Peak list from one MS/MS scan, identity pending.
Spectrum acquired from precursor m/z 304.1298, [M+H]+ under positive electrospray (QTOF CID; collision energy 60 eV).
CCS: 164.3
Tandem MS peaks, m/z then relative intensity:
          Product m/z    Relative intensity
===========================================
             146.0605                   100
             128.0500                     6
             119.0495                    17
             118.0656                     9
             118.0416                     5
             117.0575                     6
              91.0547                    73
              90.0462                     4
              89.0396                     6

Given [M+H]+, one obtains M = 304.1298 - 1.0073 = 303.1225 Da.
The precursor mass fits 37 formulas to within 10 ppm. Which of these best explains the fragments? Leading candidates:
C15H17N3O4 +2.0 ppm, 100%
C16H13N7 -2.4 ppm, 100%
C9H18N7O3P +5.4 ppm, 97%
C13H14FN7O -6.1 ppm, 100%
C15H18ClN5 -8.4 ppm, 100%
NOTE: C15H17N3O4 and C16H13N7 tie on coverage -> reporting C15H17N3O4 (+2.0 ppm, RDBE 9)
Reading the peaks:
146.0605 C9H8NO+, loss of C6H10N2O3
128.0500 C9H6N+, loss of C6H12N2O4
119.0495 C8H7O+, loss of C7H11N3O3
118.0656 C8H8N+, loss of C7H10N2O4
91.0547 C7H7+, loss of C8H11N3O4; benzyl/tropylium
Answer: 4-[2-(1-oxo-2,3-dihydro-1H-isoindol-2-yl)acetyl]morpholine-2-carboxamide; C15H17N3O4; NC(=O)C1CN(C(=O)CN2Cc3ccccc3C2=O)CCO1
